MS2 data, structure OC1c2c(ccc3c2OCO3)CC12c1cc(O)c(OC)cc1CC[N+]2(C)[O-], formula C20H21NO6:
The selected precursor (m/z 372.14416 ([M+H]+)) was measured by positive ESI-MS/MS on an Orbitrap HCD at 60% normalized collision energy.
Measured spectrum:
234.06775 100 C16H10O2+
249.09119 93 C17H13O2+
205.06485 91 C15H9O+
137.05953 90 C8H9O2+
147.04390 57 C9H7O2+
235.07552 55 C16H11O2+
277.08606 50 C18H13O3+
189.07001 46
262.06262 46 C17H10O3+
267.06564 42 C16H11O4+
217.06508 38 C16H9O+
233.05994 38 C16H9O2+
